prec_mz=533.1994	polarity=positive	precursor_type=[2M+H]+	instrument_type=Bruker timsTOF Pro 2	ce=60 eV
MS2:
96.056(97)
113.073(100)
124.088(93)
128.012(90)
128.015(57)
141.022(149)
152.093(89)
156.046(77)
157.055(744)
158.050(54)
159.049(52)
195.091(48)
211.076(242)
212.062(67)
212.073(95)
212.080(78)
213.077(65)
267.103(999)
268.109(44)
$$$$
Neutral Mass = 266.0950
Formula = C10H14N6OS
Smiles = CCc1nc(CSc2nnc(N)n2C2CC2)no1
